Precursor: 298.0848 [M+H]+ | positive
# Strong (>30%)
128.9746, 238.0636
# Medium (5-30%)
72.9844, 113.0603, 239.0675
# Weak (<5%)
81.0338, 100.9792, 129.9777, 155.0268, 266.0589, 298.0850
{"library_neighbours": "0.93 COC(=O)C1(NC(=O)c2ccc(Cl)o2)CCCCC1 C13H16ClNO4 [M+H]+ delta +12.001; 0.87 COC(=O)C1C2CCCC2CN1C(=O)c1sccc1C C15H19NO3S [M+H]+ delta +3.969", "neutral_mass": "297.0768", "formula": "C14H16ClNO4", "smiles": "COC(=O)C1(N(C(=O)c2ccc(Cl)o2)C2CC2)CCC1", "name": "methyl 1-(N-cyclopropyl-5-chlorofuran-2-amido)cyclobutane-1-carboxylate", "instrument": "Bruker timsTOF Pro 2", "collision_energy": "stepped 20/40/60 eV", "ccs": "160.0"}
